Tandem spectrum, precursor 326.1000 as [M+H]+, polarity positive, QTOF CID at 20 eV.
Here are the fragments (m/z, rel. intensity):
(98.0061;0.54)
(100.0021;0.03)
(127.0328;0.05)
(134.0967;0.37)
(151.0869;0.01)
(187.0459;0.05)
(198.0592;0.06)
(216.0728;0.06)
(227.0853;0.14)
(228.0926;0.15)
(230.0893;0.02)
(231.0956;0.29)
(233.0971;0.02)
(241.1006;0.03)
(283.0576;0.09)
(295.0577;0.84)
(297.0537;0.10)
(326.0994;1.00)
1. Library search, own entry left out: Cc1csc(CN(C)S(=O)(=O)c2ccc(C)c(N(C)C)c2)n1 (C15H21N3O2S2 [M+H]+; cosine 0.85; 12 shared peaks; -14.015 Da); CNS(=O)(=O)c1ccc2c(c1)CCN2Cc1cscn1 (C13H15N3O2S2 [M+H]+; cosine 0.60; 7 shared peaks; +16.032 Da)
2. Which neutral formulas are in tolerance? C16H14F3NO3 (+0.4 ppm), C14H11N7O3 (+1.2 ppm), C9H14F3N7OS (-1.7 ppm), C11H17F6NOS (-2.4 ppm), C14H19N3O2S2 (+2.6 ppm); 62 CHNOPSFCl formulas within 10 ppm
3. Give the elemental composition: C14H19N3O2S2
4. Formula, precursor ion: C14H20N3O2S2+
5. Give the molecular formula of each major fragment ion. 295.0577 C13H15N2O2S2+, 228.0926 C10H16N2O2S+, 227.0853 C10H15N2O2S+, 134.0967 C9H12N+, 98.0061 C4H4NS+
6. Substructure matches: aniline nitrogen; sulfonamide; benzene ring; thiazole
7. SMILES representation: Cc1ccc(S(=O)(=O)N(C)Cc2nccs2)cc1N(C)C
